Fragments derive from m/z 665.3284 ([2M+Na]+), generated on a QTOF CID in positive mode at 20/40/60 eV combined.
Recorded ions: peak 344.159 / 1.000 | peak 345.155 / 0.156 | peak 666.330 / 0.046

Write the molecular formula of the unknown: C16H23N3O4. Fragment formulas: 344.159 C16H23N3NaO4+.
